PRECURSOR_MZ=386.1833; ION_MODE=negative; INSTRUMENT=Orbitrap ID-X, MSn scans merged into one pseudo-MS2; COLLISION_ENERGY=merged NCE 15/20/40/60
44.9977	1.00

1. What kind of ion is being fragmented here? [M+HCOO]-
2. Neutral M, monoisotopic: 341.1852
3. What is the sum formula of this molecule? C18H23N5O2
4. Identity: 1-BENZYL-3-[1-(3-ETHOXYPYRAZIN-2-YL)PYRROLIDIN-3-YL]UREA
5. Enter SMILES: CCOc1nccnc1N1CCC(NC(=O)NCc2ccccc2)C1
